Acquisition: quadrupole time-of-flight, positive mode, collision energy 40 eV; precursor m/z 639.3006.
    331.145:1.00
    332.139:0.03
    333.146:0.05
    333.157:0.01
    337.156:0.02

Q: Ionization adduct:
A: [2M+Na]+
Q: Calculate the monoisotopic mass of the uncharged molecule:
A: 308.1558
Q: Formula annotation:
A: C16H24N2O2S
